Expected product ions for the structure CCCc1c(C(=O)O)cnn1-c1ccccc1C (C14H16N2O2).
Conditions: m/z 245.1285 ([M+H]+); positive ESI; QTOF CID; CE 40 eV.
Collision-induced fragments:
91.0548 (100.0) [C7H7+] / 117.0576 (76.7) / 130.0658 (67.6) / 132.0814 (35.9) / 144.0814 (29.8) / 157.0767 (65.3) [C10H9N2+] / 159.0920 (50.5) [C10H11N2+] / 171.0923 (49.2) [C11H11N2+] / 172.0998 (44.5) [C11H12N2+] / 185.0710 (25.2) [C11H9N2O+] / 198.0792 (21.4) [C12H10N2O+] / 201.0660 (48.0) [C11H9N2O2+]
CCS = 154.4
